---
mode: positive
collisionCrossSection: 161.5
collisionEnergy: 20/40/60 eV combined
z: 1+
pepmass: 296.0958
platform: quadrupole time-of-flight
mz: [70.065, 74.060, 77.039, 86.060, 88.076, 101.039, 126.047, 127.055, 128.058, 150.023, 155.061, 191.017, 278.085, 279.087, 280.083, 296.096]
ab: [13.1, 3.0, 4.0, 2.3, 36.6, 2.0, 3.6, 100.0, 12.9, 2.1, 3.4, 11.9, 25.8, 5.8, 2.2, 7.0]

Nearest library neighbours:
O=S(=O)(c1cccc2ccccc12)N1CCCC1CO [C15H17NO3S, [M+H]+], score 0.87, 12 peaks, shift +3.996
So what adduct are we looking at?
[M+H]+
Neutral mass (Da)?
295.0878
Candidate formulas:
C14H17NO4S (+2.4 ppm), C10H16F2N3O3P (-4.1 ppm), C8H17ClF3N3O3 (-8.6 ppm); 37 CHNOPSFCl formulas within 10 ppm
Which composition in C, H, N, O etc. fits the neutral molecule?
C14H17NO4S
Major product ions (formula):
278.085 C14H16NO3S+; 191.017 C10H7O2S+; 127.055 C10H7+; 88.076 C4H10NO+; 70.065 C4H8N+
Anything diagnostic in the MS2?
77.039 = phenyl
Putative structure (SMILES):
O=S(=O)(c1ccc2ccccc2c1)N(CCO)CCO
Structure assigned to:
N,N-bis(2-hydroxyethyl)naphthalene-2-sulfonamide
